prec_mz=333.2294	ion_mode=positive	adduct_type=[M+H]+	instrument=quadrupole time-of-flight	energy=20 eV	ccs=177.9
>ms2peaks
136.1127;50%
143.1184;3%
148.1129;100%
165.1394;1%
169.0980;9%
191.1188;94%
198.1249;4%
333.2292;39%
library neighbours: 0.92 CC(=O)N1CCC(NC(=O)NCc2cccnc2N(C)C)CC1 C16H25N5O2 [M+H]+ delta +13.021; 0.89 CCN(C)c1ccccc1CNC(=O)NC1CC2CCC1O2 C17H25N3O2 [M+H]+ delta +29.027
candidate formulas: C15H29FN4O3 (-0.7 ppm), C18H28N4O2 (+2.7 ppm), C13H29ClN8 (+5.3 ppm), C13H28F4N4O (+6.6 ppm), C15H29F5N2 (-8.9 ppm); 14 CHNOPSFCl formulas within 10 ppm
formula: C18H28N4O2
fragments: 198.1249 C9H16N3O2+, 191.1188 C11H15N2O+, 169.0980 C8H13N2O2+, 148.1129 C10H14N+, 136.1127 C9H14N+
name: 1-{[2-(dimethylamino)-4-methylphenyl]methyl}-3-(1-propanoylpyrrolidin-3-yl)urea
smiles: CCC(=O)N1CCC(NC(=O)NCc2ccc(C)cc2N(C)C)C1
